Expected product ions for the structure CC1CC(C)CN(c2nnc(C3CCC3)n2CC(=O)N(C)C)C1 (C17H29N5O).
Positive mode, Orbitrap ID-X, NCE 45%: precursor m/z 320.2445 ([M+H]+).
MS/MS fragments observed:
HIGH (over 30%): 292.214 86.060 58.065
MID (5 to 30%): 320.245 166.134 44.050 219.161 247.156 206.153
LOW (up to 5%): 151.062 152.144 275.188 43.018 112.112 191.130 55.054 205.145 179.093
